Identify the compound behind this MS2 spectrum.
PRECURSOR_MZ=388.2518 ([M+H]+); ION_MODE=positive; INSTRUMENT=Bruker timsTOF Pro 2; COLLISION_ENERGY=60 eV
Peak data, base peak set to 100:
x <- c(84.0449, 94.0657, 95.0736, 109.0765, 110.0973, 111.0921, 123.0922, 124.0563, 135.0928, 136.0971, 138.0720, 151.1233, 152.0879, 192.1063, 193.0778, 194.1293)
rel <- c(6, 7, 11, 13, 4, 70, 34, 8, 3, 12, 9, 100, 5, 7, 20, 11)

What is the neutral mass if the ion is [M+H]+? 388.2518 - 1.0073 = 387.2445 Da.
32 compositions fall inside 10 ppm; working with C21H30FN5O (+2.8 ppm; RDBE 9).
Here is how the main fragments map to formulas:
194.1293 C10H16N3O+, loss of C11H15FN2
193.0778 C10H10FN2O+, loss of C11H21N3
151.1233 C9H15N2+, loss of C12H16FN3O
138.0720 C8H9FN+, loss of C13H22N4O
123.0922 C7H11N2+, loss of C14H20FN3O
111.0921 C6H11N2+, loss of C15H20FN3O
109.0765 C6H9N2+, loss of C15H22FN3O
Portions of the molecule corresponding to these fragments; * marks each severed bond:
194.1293 *C(=O)NC(CC)c1c(C)nn(C)c1C
151.1233 *C(CC)c1c(C)nn(C)c1C
123.0922 *C(*)c1c(C)nn(C)c1C
111.0921 *c1c(C)nn(C)c1C
So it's CCC(NC(=O)N1CCCN(c2ccccc2F)CC1)c1c(C)nn(C)c1C, which fits C21H30FN5O.
